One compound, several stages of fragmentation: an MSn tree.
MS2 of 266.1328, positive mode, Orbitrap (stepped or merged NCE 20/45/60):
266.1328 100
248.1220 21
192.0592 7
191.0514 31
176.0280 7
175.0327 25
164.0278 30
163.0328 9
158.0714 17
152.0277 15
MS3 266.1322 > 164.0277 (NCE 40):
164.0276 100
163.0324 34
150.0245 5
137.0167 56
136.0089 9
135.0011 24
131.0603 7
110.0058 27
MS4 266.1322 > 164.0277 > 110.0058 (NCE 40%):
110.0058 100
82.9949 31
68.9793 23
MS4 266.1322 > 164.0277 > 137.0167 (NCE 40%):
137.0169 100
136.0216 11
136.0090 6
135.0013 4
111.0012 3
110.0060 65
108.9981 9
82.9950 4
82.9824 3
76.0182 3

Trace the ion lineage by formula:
C13H20N3OS+ -(C6H14O)-> C7H6N3S+ -(C2H2N2)-> C5H4NS+
C13H20N3OS+ -(C6H14O)-> C7H6N3S+ -(CHN)-> C6H5N2S+
Q: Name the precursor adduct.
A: [M+H]+
Q: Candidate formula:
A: C13H19N3OS
Q: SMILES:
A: CC(C)(C)CC(O)CNc1ncnc2ccsc12
